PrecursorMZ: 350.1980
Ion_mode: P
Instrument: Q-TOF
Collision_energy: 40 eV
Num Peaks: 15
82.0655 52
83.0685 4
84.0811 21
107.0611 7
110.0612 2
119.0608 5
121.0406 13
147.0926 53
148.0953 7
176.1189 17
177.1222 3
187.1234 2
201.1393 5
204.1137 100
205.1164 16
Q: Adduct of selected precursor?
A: [M+H]+
Q: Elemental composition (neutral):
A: C20H23N5O
Q: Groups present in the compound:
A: amide, tertiary amine, benzene ring, pyridine, pyrrolidine, imidazole
Q: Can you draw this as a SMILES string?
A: CCn1c(C2CCCN2CC(=O)Nc2cccnc2)nc2ccccc21
